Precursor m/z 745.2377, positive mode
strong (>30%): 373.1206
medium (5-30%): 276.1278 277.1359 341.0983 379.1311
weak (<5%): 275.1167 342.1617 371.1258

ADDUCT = [2M+H]+
FORMULA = C19H20N2O4S
SMILES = c1cc2[nH]c(CC)cc(=O)c2cc1NS(=O)(=O)c1cccc(COC)c1
INSTRUMENT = Bruker timsTOF Pro 2
COLLISION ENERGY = stepped 20/40/60 eV
CCS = 261.5
